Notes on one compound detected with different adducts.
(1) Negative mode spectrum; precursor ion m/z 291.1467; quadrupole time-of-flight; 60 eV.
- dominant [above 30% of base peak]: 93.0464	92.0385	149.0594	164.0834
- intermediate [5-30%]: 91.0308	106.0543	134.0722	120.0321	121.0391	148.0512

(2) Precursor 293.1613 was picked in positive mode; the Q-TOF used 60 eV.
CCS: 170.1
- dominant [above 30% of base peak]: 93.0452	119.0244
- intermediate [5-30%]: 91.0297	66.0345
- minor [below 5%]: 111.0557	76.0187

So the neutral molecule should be 292.1540 from 291.1467 as [M-H]-; 292.1540 from 293.1613 as [M+H]+.
{"formula": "C14H20N4O3", "fragments": "from the [M-H]- precursor, 164.0834 C8H10N3O-; 106.0543 C6H6N2-; 93.0464 C5H5N2-; 92.0385 C5H4N2-; 91.0308 C5H3N2-", "smiles": "CN(C)C(=O)c1cc(NC(=O)NCC2CCCO2)ccn1"}
